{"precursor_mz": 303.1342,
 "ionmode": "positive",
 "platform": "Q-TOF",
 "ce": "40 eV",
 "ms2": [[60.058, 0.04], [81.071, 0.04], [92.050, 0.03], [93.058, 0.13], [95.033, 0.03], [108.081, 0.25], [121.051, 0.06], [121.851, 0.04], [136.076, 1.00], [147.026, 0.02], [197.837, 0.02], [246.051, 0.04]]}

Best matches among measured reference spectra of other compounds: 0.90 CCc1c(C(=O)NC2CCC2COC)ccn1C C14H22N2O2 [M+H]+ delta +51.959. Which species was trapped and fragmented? [M+H]+. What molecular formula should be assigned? C16H18N2O4. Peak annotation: 136.076 C8H10NO+; 108.081 C7H10N+; 93.058 C6H7N+; 81.071 C6H9+. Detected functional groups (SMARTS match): carboxylic acid; amide; furan. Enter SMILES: CC(C)c1[nH]ccc1C(=O)N1CCc2occc2C1C(=O)O.
